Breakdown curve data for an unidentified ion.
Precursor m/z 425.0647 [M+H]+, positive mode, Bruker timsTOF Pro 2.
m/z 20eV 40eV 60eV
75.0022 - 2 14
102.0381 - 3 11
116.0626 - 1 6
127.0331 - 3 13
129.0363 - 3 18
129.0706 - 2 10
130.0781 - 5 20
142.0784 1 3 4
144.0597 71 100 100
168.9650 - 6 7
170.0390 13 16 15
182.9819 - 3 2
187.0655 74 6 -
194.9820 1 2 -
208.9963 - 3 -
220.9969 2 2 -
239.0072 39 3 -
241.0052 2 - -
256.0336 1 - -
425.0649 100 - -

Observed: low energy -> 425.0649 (C17H22BrN4O2S+) base peak; high energy -> 144.0597 (C5H10N3S+) base peak.
- Molecular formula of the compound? C17H21BrN4O2S
- Name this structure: 1-[4-(3-bromophenyl)oxan-4-yl]-3-[5-(propan-2-yl)-1,3,4-thiadiazol-2-yl]urea
- Predicted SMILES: CC(C)c1nnc(NC(=O)NC2(c3cccc(Br)c3)CCOCC2)s1
